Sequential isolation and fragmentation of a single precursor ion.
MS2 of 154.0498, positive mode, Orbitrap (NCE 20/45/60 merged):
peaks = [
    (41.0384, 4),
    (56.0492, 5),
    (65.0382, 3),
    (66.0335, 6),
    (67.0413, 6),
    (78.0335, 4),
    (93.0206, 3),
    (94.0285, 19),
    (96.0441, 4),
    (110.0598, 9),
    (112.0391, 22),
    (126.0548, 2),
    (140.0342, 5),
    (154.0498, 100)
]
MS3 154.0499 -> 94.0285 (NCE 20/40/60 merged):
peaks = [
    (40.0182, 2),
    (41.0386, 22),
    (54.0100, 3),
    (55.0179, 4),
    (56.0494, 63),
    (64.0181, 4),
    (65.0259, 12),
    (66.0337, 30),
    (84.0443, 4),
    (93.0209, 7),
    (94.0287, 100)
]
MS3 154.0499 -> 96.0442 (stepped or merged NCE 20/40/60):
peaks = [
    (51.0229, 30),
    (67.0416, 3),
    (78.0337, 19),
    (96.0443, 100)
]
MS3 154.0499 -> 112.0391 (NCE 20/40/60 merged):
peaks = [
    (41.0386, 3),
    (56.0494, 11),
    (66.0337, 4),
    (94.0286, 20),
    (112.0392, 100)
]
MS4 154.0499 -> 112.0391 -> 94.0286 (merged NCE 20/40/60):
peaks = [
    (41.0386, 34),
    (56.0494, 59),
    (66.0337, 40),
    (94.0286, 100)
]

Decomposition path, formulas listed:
C7H8NO3+ -(C2H4O2)-> C5H4NO+
C7H8NO3+ -(C2H2O2)-> C5H6NO+
C7H8NO3+ -(C2H2O)-> C5H6NO2+ -(H2O)-> C5H4NO+
- What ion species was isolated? [M+H]+
- Identify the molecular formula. C7H7NO3
- What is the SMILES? Cn1c(C(=O)O)cccc1=O
